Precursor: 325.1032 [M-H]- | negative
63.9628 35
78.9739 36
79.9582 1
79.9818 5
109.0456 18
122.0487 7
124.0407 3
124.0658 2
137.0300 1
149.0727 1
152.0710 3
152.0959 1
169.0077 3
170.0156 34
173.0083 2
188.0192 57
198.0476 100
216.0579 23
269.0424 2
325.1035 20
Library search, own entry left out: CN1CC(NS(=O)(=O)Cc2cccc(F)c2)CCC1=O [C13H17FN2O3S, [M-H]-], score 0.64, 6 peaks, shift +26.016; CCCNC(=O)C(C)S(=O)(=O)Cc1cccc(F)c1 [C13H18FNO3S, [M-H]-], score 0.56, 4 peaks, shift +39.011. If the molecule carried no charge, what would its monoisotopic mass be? 326.1100. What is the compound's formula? C15H19FN2O3S. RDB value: 7. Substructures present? lactam; sulfonamide; benzene ring; aryl fluoride. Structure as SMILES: O=C1CCC(NS(=O)(=O)Cc2cccc(F)c2)C2(CCC2)N1. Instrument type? Bruker timsTOF Pro 2. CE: 40 eV. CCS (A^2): 171.8.
